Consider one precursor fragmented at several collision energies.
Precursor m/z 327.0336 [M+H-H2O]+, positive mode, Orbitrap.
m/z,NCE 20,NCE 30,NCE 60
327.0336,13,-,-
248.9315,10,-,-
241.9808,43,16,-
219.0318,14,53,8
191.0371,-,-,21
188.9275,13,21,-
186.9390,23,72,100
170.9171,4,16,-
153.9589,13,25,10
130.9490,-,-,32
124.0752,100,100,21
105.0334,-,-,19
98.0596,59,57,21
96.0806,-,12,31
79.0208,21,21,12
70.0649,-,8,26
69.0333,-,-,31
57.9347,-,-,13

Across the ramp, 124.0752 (C7H10NO+) is the base peak at the low end and 186.9390 (C6H4BrO2+) at the high end.
Formula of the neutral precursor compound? C13H17BrN2O4. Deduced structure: o1c(C(=O)NCC(O)CN2CCCC2=O)cc(C)c1Br.
